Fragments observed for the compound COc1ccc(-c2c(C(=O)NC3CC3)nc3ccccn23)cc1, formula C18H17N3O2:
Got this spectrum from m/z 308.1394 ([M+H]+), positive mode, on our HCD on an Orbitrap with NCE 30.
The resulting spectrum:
269.0922   100;
91.0538   6 (C7H7+);
251.0817   6 (C15H11N2O2+);
308.1393   3 (C18H18N3O2+);
213.1021   3
